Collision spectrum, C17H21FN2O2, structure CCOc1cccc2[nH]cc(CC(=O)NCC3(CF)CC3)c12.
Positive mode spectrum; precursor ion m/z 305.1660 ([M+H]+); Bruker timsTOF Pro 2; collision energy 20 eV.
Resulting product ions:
dominant, over 30%	174.0919 [C11H12NO+] 285.1601 [C17H21N2O2+]
intermediate, 5 to 30%	84.0819 [C5H10N+] 104.0879 [C5H11FN+] 305.1664 [C17H22FN2O2+]
minor, up to 5%	146.0969 [C10H12N+] 202.0868 [C12H12NO2+]
